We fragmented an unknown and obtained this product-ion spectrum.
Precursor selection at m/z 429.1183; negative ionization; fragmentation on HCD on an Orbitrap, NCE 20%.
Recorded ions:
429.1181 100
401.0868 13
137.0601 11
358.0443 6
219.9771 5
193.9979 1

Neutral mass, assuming [M-H]-: 429.1183 + 1.0073 = 430.1256 Da.
formula_candidates=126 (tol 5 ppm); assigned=C20H22ClF3N2O3; error=-3.6 ppm; rdbe=9
Consistent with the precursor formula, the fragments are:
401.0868 C18H17ClF3N2O3-, loss of ethylene (C2H4)
219.9771 C8H2ClF3NO-, loss of C12H19NO2
137.0601 C8H9O2-, loss of C12H12ClF3N2O
Correct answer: O(CC)c1cccc(OCCN(C)C)c1C(=O)Nc1ccc(Cl)c(C(F)(F)F)c1 with formula C20H22ClF3N2O3
